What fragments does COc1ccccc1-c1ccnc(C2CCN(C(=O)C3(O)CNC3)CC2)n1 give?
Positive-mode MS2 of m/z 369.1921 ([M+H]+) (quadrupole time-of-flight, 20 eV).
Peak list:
270.1605 62.0 "C16H20N3O+" / 298.1557 78.2 "C17H20N3O2+" / 340.1660 9.2 "C19H22N3O3+" / 351.1826 4.8 "C20H23N4O2+" / 369.1926 100.0 "C20H25N4O3+"
CCS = 183.8
